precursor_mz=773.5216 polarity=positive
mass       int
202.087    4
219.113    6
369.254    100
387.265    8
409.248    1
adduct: [2M+H]+
neutral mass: 386.2569
formula: C23H34N2O3
fragments: 387.265 C23H35N2O3+; 369.254 C23H33N2O2+; 219.113 C12H15N2O2+; 202.087 C12H12NO2+
smiles: CC(C)(C)C1CCC(O)(CNC(=O)c2cccc(CN3CCCC3=O)c2)CC1
instrument: Bruker timsTOF Pro 2
collision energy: 40 eV
ccs: 278.0
